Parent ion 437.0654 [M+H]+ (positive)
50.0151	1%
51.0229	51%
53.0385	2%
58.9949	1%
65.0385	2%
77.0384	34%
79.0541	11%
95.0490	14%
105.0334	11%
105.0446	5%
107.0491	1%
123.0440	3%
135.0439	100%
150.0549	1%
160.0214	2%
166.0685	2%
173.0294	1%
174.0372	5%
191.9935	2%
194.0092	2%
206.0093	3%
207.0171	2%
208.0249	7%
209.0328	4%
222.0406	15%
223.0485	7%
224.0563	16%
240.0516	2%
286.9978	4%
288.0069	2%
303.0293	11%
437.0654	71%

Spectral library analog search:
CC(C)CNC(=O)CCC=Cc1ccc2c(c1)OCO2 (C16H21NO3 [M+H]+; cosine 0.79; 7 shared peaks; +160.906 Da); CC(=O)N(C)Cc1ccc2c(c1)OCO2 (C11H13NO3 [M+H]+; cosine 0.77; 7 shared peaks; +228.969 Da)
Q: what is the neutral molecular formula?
C19H20N2O4S3
Product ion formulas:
224.0563 C11H14NS2+, 135.0439 C8H7O2+, 77.0384 C6H5+
Which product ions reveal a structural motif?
135.0439 = methylenedioxybenzyl or methoxybenzoyl; 77.0384 = phenyl
Count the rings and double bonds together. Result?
11
SMILES:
CC(C)(C)c1csc(-c2csc(S(=O)(=O)NCc3ccc4c(c3)OCO4)c2)n1
Name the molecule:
N-[(2H-1,3-BENZODIOXOL-5-YL)METHYL]-4-(4-TERT-BUTYL-1,3-THIAZOL-2-YL)THIOPHENE-2-SULFONAMIDE
Instrument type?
Orbitrap ID-X, MSn scans merged into one pseudo-MS2
Which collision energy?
NCE 20/40/45/60 merged
